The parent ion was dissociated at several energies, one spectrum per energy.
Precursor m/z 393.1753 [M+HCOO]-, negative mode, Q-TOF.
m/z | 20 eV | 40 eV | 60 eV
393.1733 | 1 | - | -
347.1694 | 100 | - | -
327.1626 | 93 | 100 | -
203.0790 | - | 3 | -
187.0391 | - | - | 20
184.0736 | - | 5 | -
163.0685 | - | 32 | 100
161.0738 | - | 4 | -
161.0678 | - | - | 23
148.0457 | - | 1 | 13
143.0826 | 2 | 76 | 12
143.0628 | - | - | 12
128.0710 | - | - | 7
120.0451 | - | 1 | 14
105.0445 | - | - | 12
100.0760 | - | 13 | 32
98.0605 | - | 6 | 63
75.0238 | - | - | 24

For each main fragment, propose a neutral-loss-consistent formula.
347.1694 C15H22F3N4O2-; 327.1626 C15H21F2N4O2-; 143.0826 C6H11N2O2-; 120.0451 C7H6NO-; 105.0445 C6H5N2-; 100.0760 C5H10NO-; 98.0605 C5H8NO-
Neutral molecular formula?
C15H23F3N4O2
Enter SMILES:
C(n1nc(C)c(C(C)NC(=O)N2CCCC2CO)c1C)C(F)(F)F
